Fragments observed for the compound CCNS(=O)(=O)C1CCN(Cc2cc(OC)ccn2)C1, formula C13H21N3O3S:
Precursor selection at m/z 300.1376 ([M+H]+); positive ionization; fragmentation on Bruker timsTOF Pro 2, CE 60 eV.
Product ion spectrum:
{"productMz": [78.034,80.050,82.065,91.055,92.049,93.057,94.065,110.060,121.066,122.061,123.068,131.050], "ab": [10,20,45,28,14,14,25,21,12,58,100,15]}
CCS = 164.5
